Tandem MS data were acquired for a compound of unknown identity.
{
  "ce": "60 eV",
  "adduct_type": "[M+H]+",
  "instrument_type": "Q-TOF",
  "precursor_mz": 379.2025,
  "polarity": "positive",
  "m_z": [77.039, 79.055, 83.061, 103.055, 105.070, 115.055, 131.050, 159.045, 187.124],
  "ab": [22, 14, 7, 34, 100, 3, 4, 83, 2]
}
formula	C23H26N2O3
smiles	COCc1c(C(=O)N2CCN(Cc3cccc(C)c3)CC2)oc2ccccc12
